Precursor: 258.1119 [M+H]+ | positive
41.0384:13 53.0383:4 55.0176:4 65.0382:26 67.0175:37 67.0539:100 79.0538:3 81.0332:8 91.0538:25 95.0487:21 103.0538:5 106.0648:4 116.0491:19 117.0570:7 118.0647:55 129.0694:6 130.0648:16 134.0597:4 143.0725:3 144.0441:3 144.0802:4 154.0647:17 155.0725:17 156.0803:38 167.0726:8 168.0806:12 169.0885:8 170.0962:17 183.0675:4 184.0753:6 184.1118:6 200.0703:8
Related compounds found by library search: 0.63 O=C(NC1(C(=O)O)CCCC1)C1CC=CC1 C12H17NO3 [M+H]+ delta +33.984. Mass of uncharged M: 257.1052. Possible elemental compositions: C13H17F2NS (-1.4 ppm), C9H16N5O2P (+1.8 ppm), C15H15NO3 (-2.2 ppm), C8H15N7OS (-4.9 ppm); 10 CHNOPSFCl formulas within 5 ppm. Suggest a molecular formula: C15H15NO3. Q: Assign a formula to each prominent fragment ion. 156.0803 C11H10N+, 118.0647 C8H8N+, 67.0539 C5H7+. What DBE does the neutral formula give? 9. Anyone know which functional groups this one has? carboxylic acid, amide, benzene ring. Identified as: 1-{spiro[2.2]pentane-1-carbonyl}-2,3-dihydro-1H-indole-3-carboxylic acid. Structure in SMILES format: O=C(O)C1CN(C(=O)C2CC23CC3)c2ccccc21. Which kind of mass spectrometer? Orbitrap ID-X. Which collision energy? NCE 60.
